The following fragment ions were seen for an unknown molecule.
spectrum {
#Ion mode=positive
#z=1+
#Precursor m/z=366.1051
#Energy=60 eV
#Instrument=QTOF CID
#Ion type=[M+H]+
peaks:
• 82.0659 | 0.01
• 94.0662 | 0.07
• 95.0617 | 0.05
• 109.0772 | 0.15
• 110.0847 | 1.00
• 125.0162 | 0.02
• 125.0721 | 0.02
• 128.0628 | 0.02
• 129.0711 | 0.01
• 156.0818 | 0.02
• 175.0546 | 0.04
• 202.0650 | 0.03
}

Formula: C17H20ClN3O2S
Smiles: c1cccc(C2=CCN(S(=O)(=O)c3c(C)nn(C)c3C)CC2)c1Cl
Name: 4-(2-chlorophenyl)-1-[(1,3,5-trimethyl-1H-pyrazol-4-yl)sulfonyl]-1,2,3,6-tetrahydropyridine
